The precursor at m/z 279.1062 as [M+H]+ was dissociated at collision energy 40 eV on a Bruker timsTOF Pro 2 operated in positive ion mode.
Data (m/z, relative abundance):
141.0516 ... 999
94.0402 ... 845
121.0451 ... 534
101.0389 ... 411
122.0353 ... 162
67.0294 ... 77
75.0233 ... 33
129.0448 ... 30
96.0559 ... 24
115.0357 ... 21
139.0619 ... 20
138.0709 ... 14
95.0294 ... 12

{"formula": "C13H12F2N4O", "smiles": "CC(NC(=O)c1nccnc1N)c1ccc(F)cc1F"}
